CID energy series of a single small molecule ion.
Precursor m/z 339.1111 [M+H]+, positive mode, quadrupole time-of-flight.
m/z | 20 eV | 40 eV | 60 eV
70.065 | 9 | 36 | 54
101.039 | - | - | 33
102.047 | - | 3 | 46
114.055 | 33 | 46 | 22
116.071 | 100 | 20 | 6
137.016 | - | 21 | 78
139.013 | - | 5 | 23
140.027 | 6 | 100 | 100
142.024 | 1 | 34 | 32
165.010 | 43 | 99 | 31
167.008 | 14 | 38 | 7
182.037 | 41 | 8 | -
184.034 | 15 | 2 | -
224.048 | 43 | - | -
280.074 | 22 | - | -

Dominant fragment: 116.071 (C5H10NO2+) at low energy, 140.027 (C7H7ClN+) at high energy.
FRAGMENTS	280.074 C14H15ClNO3+; 224.048 C11H11ClNO2+; 182.037 C9H9ClNO+; 165.010 C9H6ClO+; 140.027 C7H7ClN+; 137.016 C8H6Cl+; 116.071 C5H10NO2+; 114.055 C5H8NO2+
FORMULA	C16H19ClN2O4
SMILES	CC(=O)NC(CC(=O)N1CCCC1C(=O)O)c1ccc(Cl)cc1
NAME	(2R)-1-[3-(4-chlorophenyl)-3-acetamidopropanoyl]pyrrolidine-2-carboxylic acid
